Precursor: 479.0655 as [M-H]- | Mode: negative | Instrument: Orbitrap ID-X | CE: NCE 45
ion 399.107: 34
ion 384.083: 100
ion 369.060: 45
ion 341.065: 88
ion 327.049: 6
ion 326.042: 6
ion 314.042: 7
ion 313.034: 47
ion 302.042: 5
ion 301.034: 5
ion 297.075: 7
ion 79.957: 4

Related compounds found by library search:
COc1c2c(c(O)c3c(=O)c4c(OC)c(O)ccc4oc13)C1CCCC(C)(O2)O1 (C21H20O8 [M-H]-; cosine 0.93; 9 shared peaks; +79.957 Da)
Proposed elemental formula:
C21H20O11S
Label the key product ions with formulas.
399.107 C21H19O8-, 384.083 C20H16O8-, 369.060 C19H13O8-, 341.065 C18H13O7-, 79.957 O3S-
Assigned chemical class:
1-benzopyrans
Putative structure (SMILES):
COc1c2c(c(O)c3c(=O)c4c(OC)c(OS(=O)(=O)O)ccc4oc13)C1CCCC(C)(O2)O1
